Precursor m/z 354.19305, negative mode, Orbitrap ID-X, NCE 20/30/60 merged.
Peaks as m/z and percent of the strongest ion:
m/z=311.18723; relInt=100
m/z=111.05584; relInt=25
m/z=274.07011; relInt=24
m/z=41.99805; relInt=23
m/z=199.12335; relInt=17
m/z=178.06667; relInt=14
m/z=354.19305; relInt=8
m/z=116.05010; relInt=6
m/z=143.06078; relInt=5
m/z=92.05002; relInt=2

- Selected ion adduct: [M-H]-
- Formulas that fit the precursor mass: C19H33NOS2 (-0.1 ppm), C16H29ClF3N3 (+0.3 ppm), C19H25N5O2 (-1.4 ppm); 17 CHNOPSFCl formulas within 5 ppm
- Best-fit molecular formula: C19H25N5O2
- Elucidated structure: CC(C)(C)c1nn(-c2ccccc2)cc1C(=O)NC1CCN(C(N)=O)C1
